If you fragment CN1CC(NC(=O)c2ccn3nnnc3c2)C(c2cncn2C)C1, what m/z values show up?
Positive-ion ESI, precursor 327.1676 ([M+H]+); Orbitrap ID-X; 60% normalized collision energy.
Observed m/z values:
strong (>30%): 80.0492 [C5H6N+] 82.0648 [C5H8N+] 83.0601 [C4H7N2+] 94.0648 [C6H8N+] 95.0601 [C5H7N2+] 109.0757 [C6H9N2+] 119.0237 121.0757 [C7H9N2+] 124.0866 [C6H10N3+] 162.1024 [C9H12N3+]
medium (5-30%): 58.0649 [C3H8N+] 96.0679 [C5H8N2+] 97.0757 [C5H9N2+] 107.0601 [C6H7N2+] 123.0914 [C7H11N2+] 133.0758 [C8H9N2+]
